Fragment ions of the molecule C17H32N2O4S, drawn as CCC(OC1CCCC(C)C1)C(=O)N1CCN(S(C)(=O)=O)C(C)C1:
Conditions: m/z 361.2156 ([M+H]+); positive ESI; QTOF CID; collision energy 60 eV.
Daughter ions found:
{"mz": [70.066, 71.073, 84.081, 85.076, 99.093, 100.100, 101.108, 122.028, 126.080, 127.088, 179.086], "intensity": [8, 5, 5, 100, 7, 6, 24, 12, 3, 6, 14]}
Ion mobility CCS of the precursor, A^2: 187.0
